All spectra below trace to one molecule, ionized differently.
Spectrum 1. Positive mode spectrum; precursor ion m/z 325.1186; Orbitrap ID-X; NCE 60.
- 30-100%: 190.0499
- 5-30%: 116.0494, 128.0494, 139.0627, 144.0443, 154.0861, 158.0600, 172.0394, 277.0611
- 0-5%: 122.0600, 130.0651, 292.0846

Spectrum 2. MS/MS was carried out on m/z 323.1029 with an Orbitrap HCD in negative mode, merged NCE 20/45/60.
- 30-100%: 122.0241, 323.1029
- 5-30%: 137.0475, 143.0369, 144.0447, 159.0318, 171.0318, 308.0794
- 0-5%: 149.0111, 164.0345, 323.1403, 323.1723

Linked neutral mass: 324.1113 from 325.1186 as [M+H]+, 324.1102 from 323.1029 as [M-H]-
FORMULA	C18H16N2O4
FRAGMENTS	from the [M-H]- precursor, 308.0794 C17H12N2O4-, 171.0318 C10H5NO2-, 144.0447 C9H6NO-, 143.0369 C9H5NO-, 137.0475 C7H7NO2-
SMILES	COc1ccc(NC(=O)c2c[nH]c3ccccc3c2=O)c(OC)c1
